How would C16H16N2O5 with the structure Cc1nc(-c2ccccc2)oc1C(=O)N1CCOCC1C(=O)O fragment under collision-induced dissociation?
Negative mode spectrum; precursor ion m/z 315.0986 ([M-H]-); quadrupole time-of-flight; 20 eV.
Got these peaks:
Product m/z: 117.0349 158.0611 202.0510 315.0999
Abund: 9 100 71 10
Ion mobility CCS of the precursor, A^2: 176.2
